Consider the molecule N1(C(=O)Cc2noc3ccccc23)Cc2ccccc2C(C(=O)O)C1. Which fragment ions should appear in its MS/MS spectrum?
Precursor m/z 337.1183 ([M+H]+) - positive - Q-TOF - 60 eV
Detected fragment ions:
mz,intensity,formula
77.039,51,C6H5+
103.055,18,C8H7+
104.050,22,C7H6N+
115.055,25,C9H7+
117.058,23,C8H7N+
130.066,100,C9H8N+
132.045,31,C8H6NO+
132.081,53,C9H10N+
